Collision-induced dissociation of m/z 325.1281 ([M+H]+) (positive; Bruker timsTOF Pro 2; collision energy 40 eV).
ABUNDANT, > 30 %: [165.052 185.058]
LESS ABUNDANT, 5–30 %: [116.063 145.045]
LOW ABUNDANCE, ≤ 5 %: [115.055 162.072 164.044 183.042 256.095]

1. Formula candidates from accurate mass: C10H21FN6OS2 (+1.8 ppm), C17H24O2S2 (-2.9 ppm), C15H15F3N4O (+3.2 ppm), C9H18ClFN8O2 (-5.3 ppm), C12H16N6O5 (+8.0 ppm); 52 CHNOPSFCl formulas within 10 ppm
2. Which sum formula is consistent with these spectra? C15H15F3N4O
3. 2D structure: C(F)(F)(F)c1ccccc1C1CC1NC(=O)CCn1ccnn1
